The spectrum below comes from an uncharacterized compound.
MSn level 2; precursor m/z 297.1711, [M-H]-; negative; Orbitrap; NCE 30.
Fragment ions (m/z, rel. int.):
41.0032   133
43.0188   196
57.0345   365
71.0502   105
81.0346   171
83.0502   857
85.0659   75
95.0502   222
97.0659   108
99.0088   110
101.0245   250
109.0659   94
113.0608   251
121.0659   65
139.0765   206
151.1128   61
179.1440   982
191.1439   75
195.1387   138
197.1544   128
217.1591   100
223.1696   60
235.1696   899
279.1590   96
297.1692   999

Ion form [M-H]-; neutral M computed as 297.1711 + 1.0073 = 298.1784.
Mass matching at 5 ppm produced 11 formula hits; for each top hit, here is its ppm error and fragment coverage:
C9H26N6O3S -1.1 ppm, 45%
C16H26O5 +1.2 ppm, 100%
C14H28F2O2S +1.9 ppm, 47%
C17H22N4O -3.3 ppm, 79%
C10H27N4O4P +4.6 ppm, 84%
Record: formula C16H26O5; mass accuracy +1.2 ppm; RDBE 4; chosen by fragment support.
Observed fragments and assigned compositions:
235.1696 C15H23O2-, loss of CH2O3
179.1440 C12H19O-, loss of C4H6O4
113.0608 C6H9O2-, loss of C10H16O3
83.0502 C5H7O-, loss of C11H18O4
57.0345 C3H5O-, loss of C13H20O4
Explained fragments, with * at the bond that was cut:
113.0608 *C(O)C1CC(O)CC1*
83.0502 *C1CC(O)CC1*
57.0345 *CC(C)O
What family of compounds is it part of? Fatty acids and conjugates
What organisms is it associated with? Penicillium dodgei
Identified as 4-Epi-7-epi-brefeldin A seco-acid (C16H26O5); SMILES: CC(O)CCCC=CC1CC(O)CC1C(O)C=CC(=O)O
